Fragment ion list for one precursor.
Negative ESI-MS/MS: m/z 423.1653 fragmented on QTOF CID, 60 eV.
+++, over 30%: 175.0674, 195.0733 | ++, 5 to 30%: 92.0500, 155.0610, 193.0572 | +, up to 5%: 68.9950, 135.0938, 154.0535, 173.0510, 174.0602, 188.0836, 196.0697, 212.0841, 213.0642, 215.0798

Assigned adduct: [M+HCOO]-. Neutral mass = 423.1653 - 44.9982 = 378.1671 Da.
Elemental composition C19H21F3N4O (+0.9 ppm, RDBE 10), picked from 86 formulas within 10 ppm.
Fragment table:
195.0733 C10H9F2N2-, loss of C10H13FN2O3
193.0572 C10H7F2N2-, loss of C10H15FN2O3
175.0674 C10H8FN2-, loss of C10H14F2N2O3
155.0610 C10H7N2-, loss of C10H15F3N2O3
154.0535 C10H6N2-, loss of C10H16F3N2O3
92.0500 C6H6N-, loss of C14H16F3N3O3
Bond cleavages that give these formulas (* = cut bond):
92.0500 *Nc1ccccc1
Assigned: 2-methyl-N-[2-(phenylamino)ethyl]-4-(trifluoromethyl)-5,6,7,8-tetrahydroquinazoline-6-carboxamide / C19H21F3N4O / Cc1nc2c(c(C(F)(F)F)n1)CC(C(=O)NCCNc1ccccc1)CC2
